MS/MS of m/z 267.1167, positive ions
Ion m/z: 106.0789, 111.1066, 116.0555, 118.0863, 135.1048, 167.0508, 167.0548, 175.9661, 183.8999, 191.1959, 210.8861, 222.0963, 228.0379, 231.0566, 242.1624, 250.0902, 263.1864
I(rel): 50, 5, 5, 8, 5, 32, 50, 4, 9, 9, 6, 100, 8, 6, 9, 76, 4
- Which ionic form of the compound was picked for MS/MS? [M+H]+
- Neutral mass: 266.1089
- Best-fit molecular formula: C13H18N2O2S
- The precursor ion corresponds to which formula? C13H19N2O2S+
- Which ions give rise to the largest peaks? 250.0902 C13H16NO2S+, 222.0963 C12H16NOS+, 167.0548 C9H11OS+
- Please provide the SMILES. CC(C)(C)c1ccc(C(=O)NC2(C(N)=O)CC2)s1
- MS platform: Bruker timsTOF Pro 2
- CE: 20/40/60 eV combined
- Collision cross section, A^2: 239.0
